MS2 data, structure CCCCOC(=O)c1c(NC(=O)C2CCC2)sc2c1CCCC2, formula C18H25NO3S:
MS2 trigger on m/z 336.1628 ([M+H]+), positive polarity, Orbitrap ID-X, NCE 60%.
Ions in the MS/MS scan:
180.048  100 = C9H10NOS+
55.054  77 = C4H7+
198.058  14 = C9H12NO2S+
154.068  10 = C8H12NS+
153.036  5 = C8H9OS+
234.058  4 = C12H12NO2S+
152.053  4 = C8H10NS+
